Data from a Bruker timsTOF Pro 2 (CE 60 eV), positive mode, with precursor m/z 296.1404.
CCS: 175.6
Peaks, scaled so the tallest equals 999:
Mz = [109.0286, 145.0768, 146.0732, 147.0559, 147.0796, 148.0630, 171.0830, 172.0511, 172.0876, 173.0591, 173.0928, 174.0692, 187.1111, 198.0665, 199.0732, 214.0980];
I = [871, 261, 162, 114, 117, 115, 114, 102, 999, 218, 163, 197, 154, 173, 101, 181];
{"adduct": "[M+H]+", "neutral_mass": "295.1321", "formula": "C17H17N3O2", "smiles": "Cc1occc1C(=O)Nc1ccc2c(c1)nc(C1CC1)n2C"}
